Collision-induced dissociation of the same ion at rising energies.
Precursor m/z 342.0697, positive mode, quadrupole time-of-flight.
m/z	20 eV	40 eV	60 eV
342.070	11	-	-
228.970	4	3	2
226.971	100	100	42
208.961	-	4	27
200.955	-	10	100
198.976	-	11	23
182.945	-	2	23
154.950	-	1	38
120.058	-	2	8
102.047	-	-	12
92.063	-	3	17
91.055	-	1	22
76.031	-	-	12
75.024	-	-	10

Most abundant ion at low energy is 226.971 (C9H8BrO2+); at high energy it is 200.955 (C7H6BrO2+).
Which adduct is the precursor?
[M+H]+
Main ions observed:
226.971 C9H8BrO2+; 208.961 C9H6BrO+; 200.955 C7H6BrO2+; 198.976 C8H8BrO+; 182.945 C7H4BrO+; 154.950 C6H4Br+; 102.047 C8H6+; 92.063 C7H8+
Deduce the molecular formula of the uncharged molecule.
C15H20BrNO3
Which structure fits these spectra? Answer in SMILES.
OC1(CNCc2cc(Br)c3c(c2)OCCO3)CCCC1
